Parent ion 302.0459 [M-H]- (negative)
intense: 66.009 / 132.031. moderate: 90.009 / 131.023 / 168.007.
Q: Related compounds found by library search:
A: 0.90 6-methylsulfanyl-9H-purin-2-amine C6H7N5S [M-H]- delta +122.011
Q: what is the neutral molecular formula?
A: C10H11ClFN5O3
Q: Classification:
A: Purine nucleosides / Purine 2-deoxyribonucleosides
Q: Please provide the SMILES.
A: C1(n2cnc3c(N)nc(Cl)nc32)OC(CO)C(O)C1F
Q: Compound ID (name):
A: Clofarabine
Q: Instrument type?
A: Orbitrap ID-X
Q: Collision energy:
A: NCE 60%
